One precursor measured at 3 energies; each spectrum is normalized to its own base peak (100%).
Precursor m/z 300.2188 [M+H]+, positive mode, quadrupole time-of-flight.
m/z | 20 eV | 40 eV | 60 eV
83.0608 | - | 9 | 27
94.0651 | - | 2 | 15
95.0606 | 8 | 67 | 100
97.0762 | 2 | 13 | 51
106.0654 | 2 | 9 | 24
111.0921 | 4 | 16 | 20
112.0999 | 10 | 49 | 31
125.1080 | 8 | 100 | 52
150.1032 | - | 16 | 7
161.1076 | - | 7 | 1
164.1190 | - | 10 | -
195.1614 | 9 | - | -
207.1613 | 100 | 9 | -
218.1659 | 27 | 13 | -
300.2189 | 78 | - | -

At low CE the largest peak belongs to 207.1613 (C11H19N4+); by high CE, 95.0606 (C5H7N2+) is largest.
- For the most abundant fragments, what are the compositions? 218.1659 C13H20N3+, 207.1613 C11H19N4+, 150.1032 C8H12N3+, 125.1080 C7H13N2+, 112.0999 C6H12N2+, 111.0921 C6H11N2+, 106.0654 C7H8N+, 97.0762 C5H9N2+
- MolecularFormula: C17H25N5
- SMILES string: CC1CN(CCc2ccccn2)CCN1Cc1nccn1C
